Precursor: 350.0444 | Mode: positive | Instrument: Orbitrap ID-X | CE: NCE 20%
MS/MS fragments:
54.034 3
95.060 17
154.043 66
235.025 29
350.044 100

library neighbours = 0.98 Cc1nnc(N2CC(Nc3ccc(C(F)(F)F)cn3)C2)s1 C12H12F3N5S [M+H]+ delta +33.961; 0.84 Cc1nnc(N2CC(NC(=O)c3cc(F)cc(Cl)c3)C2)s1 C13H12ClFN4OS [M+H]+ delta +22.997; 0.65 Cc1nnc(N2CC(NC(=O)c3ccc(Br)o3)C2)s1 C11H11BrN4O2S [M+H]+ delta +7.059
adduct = [M+H]+
formula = C12H11ClF3N5S
precursor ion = C12H12ClF3N5S+
fragments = 235.025 C9H7ClF3N2+, 154.043 C6H8N3S+
smiles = N(c1ncc(C(F)(F)F)cc1Cl)C1CN(c2nnc(C)s2)C1
